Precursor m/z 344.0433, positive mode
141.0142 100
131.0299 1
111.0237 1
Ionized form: [M+H]+. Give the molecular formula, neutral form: C14H12ClF2N3OS. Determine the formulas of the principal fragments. 141.0142 C7H3F2O+. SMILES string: O=C(c1c(F)cccc1F)N1CCN(c2ncc(Cl)s2)CC1. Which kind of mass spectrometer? Orbitrap ID-X. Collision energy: NCE 60%.
